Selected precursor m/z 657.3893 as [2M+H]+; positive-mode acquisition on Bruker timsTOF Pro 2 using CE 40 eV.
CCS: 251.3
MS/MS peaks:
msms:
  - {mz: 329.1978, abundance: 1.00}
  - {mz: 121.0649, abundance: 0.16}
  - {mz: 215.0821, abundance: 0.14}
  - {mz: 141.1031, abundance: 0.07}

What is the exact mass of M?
328.1899
Proposed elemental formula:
C18H24N4O2
Q: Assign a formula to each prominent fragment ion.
329.1978 C18H25N4O2+; 215.0821 C12H11N2O2+; 141.1031 C7H13N2O+; 121.0649 C8H9O+
Marker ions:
121.0649 = methoxybenzyl
Calc. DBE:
9
List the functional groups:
amide; methoxy; secondary amine; benzene ring; pyrrolidine; pyrazole
Structure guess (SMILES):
CNCC1CCN(C(=O)c2cnn(Cc3ccc(OC)cc3)c2)C1
